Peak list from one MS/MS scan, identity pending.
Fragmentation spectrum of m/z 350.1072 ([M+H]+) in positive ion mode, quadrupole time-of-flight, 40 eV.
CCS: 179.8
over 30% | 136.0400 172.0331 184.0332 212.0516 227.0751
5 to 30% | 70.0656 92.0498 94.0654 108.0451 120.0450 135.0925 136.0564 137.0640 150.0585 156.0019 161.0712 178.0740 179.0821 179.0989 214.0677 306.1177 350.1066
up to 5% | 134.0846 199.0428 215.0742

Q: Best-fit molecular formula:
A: C17H17ClFN3O2
Q: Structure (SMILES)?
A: c1cc(N2CCN(Cc3ncccc3C(=O)O)CC2)c(Cl)cc1F
Q: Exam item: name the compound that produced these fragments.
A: 2-{[4-(2-chloro-4-fluorophenyl)piperazin-1-yl]methyl}pyridine-3-carboxylic acid
